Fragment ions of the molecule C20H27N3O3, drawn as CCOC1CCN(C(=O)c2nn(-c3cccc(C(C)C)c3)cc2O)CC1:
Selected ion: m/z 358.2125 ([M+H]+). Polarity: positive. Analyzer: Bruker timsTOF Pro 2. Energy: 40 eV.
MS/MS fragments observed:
mz | I | Ion
--- | --- | ---
84.0812 | 13 | C5H10N+
130.1237 | 6 | C7H16NO+
229.0978 | 100 | C13H13N2O2+
Ion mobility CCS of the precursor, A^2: 195.6
